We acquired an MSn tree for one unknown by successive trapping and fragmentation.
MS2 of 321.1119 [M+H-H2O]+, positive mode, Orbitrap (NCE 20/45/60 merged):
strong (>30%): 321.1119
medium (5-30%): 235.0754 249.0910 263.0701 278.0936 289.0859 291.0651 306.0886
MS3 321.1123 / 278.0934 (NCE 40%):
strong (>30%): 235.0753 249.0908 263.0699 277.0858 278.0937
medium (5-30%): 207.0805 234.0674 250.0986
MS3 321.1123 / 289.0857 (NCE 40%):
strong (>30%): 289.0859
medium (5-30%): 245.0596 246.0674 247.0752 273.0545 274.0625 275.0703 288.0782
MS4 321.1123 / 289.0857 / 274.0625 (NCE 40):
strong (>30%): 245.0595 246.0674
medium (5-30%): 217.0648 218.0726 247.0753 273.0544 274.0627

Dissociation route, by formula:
C20H17O4+, minus C2H3O gives C18H14O3+
C20H17O4+, minus CH4O gives C19H13O3+, minus CH3 gives C18H10O3+
Formula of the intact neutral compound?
C20H18O5
Structural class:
Benzofurans
Assigned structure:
COc1ccc2oc(C(O)c3c(C)oc4ccc(OC)cc34)cc2c1
